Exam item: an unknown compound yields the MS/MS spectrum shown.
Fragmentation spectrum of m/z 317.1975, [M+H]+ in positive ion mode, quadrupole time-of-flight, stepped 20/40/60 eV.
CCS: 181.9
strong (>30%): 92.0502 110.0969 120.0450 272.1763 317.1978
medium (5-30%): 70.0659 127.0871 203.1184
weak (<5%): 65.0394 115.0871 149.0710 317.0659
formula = C17H24N4O2
smiles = Cc1ccncc1C(=O)N1CCC(N2CCCC2C(N)=O)CC1
